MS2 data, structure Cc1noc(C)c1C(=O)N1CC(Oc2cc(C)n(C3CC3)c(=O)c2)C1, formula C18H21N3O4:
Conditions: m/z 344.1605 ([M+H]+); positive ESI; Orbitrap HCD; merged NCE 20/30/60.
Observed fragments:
(344.1596,100)(C18H22N3O4+) (124.0390,66)(C6H6NO2+)
(82.0283,57)(C4H4NO+) (179.0813,36)(C9H11N2O2+)
(166.0860,20)(C9H12NO2+) (43.0177,11)(C2H3O+)
(178.0861,10)(C10H12NO2+) (81.0443,7)(C4H5N2+)
(289.1180,7) (137.0706,7)(C7H9N2O+)
(204.1016,6)(C12H14NO2+) (107.0600,5)(C6H7N2+)
(124.0753,4)(C7H10NO+) (84.0440,3)(C4H6NO+)
(56.0492,3)(C3H6N+) (83.0488,2)
